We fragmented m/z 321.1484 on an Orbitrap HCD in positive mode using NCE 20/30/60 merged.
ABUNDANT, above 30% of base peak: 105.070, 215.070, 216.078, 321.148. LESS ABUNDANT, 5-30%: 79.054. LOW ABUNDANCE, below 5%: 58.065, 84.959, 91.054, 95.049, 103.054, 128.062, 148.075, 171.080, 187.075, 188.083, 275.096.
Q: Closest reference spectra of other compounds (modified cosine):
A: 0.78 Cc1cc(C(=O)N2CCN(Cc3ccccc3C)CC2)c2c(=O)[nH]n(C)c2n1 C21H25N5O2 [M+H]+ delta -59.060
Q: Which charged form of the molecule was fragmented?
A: [M+H]+
Q: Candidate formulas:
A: C21H20O3 (-0.4 ppm), C14H20N6OS (-2.5 ppm), C8H19F3N6O4 (-2.7 ppm), C10H23ClF2N4O3 (-4.8 ppm); 22 CHNOPSFCl formulas within 5 ppm
Q: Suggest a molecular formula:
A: C21H20O3
Q: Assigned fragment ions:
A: 216.078 C13H12O3+, 215.070 C13H11O3+, 105.070 C8H9+, 103.054 C8H7+, 79.054 C6H7+
Q: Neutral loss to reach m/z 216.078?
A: C8H9
Q: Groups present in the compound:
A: benzene ring
Q: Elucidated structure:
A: c1(COc2cc(C)cc3oc(=O)c4c(c23)CCC4)cccc(C)c1
